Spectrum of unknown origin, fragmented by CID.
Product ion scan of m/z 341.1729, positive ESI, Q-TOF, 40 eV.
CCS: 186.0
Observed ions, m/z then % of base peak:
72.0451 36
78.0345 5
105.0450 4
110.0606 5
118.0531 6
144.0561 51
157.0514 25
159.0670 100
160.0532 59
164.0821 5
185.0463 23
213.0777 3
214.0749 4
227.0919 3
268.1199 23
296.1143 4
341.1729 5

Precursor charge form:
[M+H]+
Which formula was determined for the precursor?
C17H21N6O2+
What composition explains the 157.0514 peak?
C8H5N4+
Product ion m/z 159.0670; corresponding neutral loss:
C9H14N2O2
From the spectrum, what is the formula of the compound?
C17H20N6O2
How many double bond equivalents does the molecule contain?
11
Present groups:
urea, pyridine, piperidine, imidazole
What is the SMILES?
CN(C)C(=O)N1CCC(c2nc(-c3cnc4ccccn34)no2)CC1
Known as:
4-(3-{imidazo[1,2-a]pyridin-3-yl}-1,2,4-oxadiazol-5-yl)-N,N-dimethylpiperidine-1-carboxamide
